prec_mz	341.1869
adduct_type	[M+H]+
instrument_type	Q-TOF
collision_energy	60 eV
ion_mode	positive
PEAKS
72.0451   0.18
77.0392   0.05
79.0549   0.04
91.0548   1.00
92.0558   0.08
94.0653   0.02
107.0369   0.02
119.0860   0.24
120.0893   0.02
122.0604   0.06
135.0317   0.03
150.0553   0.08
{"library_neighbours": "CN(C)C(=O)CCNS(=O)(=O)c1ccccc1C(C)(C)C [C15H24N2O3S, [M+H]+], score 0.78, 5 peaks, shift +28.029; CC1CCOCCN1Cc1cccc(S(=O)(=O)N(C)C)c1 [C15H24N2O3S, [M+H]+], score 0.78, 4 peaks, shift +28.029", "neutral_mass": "340.1787", "formula": "C20H24N2O3", "fragments": "119.0860 C9H11+; 91.0548 C7H7+; 72.0451 C3H6NO+", "diagnostic_ions": "77.0392 = phenyl", "groups": "amide; methoxy; benzene ring", "smiles": "CC(C)(C(=O)Nc1ccc(C(=O)N(C)C)cc1OC)c1ccccc1"}
